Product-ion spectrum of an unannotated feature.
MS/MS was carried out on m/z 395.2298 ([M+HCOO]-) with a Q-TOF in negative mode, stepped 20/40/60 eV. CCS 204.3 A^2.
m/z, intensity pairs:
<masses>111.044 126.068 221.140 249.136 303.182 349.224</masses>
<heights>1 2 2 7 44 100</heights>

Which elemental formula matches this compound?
C18H30N4O3
Any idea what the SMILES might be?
CCOC1CC(C(=O)NC2CCCCC2Cc2nn(C)c(=O)n2C)C1
